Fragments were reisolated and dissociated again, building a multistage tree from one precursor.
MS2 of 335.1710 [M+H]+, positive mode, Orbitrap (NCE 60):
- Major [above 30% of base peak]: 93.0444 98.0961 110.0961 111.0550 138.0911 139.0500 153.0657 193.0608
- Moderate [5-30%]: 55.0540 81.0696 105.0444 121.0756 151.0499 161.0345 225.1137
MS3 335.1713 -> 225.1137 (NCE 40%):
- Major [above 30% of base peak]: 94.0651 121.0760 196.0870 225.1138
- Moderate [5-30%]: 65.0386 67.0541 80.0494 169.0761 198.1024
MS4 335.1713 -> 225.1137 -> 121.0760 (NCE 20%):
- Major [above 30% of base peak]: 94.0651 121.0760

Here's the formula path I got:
C16H23N4O4+ -(C3H10O4)-> C13H13N4+ -(C6H4N2)-> C7H9N2+
Formula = C16H22N4O4
Smiles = COC(=O)c1cccc(NC(=O)CNC2(C(N)=O)CCCCC2)n1
Name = methyl 6-{2-[(1-carbamoylcyclohexyl)amino]acetamido}pyridine-2-carboxylate
